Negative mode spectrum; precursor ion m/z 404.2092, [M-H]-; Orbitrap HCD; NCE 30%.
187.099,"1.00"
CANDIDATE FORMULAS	C23H27N5O2 (0.0 ppm), C17H34F3NO4S (+1.0 ppm), C18H28ClN9 (+2.1 ppm), C20H28FN5O3 (-2.8 ppm), C12H30ClF2N9O2 (-3.5 ppm); 33 CHNOPSFCl formulas within 5 ppm
FORMULA	C23H27N5O2
PRECURSOR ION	C23H26N5O2-
FRAGMENTS	187.099 C10H11N4-
GROUPS	methoxy, urea, benzene ring, pyridine, pyrrolidine, pyrazole
SMILES	N(C(=O)N1CCCC1Cc1cccc(OC)c1)c1ccc(-n2nc(C)cc2C)nc1
